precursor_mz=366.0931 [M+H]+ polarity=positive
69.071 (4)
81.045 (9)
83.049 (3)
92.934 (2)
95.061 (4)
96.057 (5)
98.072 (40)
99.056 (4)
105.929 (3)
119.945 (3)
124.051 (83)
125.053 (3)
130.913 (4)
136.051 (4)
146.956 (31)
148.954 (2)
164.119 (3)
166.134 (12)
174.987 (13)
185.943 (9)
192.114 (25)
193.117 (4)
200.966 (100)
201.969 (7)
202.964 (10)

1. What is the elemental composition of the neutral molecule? C15H20BrN5O
2. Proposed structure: c1(NC(=O)c2[nH]nc(CC)c2Br)cc(C2CCCC2)nn1C
3. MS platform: Bruker timsTOF Pro 2
4. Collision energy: 60 eV
5. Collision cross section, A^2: 186.4
